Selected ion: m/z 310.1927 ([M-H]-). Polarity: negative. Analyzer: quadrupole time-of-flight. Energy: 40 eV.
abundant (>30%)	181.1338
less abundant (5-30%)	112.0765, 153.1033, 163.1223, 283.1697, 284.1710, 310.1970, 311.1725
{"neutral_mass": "311.1998", "formula": "C19H25N3O", "smiles": "O=C(CCc1c[nH]c2ccccc12)NC1CCN(C2CC2)CC1"}
